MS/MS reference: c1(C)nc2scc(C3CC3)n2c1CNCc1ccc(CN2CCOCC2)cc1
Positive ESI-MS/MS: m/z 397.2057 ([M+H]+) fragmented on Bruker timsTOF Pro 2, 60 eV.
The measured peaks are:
86.006 52
91.054 34 C7H7+
105.071 45 C8H9+
106.066 71 C7H8N+
113.017 236
114.025 451
117.058 211 C8H7N+
131.073 36 C9H9N+
132.081 191 C9H10N+
146.084 44 C9H10N2+
150.038 30
158.085 41 C10H10N2+
161.017 93 C8H5N2S+
175.033 128 C9H7N2S+
176.041 188 C9H8N2S+
179.064 876 C9H11N2S+
189.049 36 C10H9N2S+
190.056 117 C10H10N2S+
190.123 49 C12H16NO+
191.064 999 C10H11N2S+
